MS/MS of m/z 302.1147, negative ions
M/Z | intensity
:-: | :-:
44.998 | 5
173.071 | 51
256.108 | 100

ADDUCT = [M+HCOO]-
NEUTRAL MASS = 257.1164
FORMULA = C14H15N3O2
PRECURSOR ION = C15H16N3O4-
FRAGMENTS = 256.108 C14H14N3O2-, 173.071 C10H9N2O-
NEUTRAL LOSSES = CH2O2 (formic acid from the adduct) to 256.108
SMILES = Cn1c(=O)ccc2ccc(NC(=O)NC3CC3)cc21
INSTRUMENT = Orbitrap ID-X
COLLISION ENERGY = NCE 15%
